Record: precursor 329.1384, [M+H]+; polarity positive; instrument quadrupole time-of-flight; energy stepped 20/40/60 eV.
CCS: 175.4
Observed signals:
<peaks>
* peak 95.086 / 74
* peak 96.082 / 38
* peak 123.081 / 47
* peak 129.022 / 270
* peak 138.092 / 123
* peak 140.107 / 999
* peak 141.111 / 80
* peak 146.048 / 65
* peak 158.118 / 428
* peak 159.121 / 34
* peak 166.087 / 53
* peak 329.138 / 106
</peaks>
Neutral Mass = 328.1302
Formula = C14H21ClN4O3
Precursor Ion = C14H22ClN4O3+
Fragments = 158.118 C8H16NO2+; 140.107 C8H14NO+; 129.022 C5H6ClN2+
Rdbe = 6
Groups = carboxylic acid; urea; piperidine; pyrazole; aryl chloride
Smiles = Cn1cc(Cl)c(CNC(=O)N2CCCCC2CCC(=O)O)n1
